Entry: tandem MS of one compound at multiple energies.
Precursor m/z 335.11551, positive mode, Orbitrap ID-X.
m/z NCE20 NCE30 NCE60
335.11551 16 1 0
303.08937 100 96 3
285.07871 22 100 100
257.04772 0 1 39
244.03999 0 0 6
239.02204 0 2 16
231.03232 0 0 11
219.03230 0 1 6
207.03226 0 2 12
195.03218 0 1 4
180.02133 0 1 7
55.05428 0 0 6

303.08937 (C16H16ClN2O2+) is most intense at low collision energy but is overtaken by 285.07871 (C16H14ClN2O+) at high collision energy.
{"adduct": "[M+H]+", "formula": "C17H19ClN2O3", "smiles": "COC(=O)c1c(NC2CCCCC2)c2cccc(Cl)c2[nH]c1=O", "name": "METHYL 8-CHLORO-4-(CYCLOHEXYLAMINO)-2-OXO-1,2-DIHYDROQUINOLINE-3-CARBOXYLATE"}
